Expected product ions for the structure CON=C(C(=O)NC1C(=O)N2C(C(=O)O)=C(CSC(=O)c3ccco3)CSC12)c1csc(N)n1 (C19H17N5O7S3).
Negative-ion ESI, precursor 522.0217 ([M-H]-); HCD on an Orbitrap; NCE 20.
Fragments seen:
110.0066=5 C5H4NS-
123.9971=2 C4H2N3S-
126.9855=100 C5H3O2S-
195.0338=2
208.0053=3
239.0235=10
257.0161=8
316.0495=4
319.0188=4
350.0371=3
394.0271=4
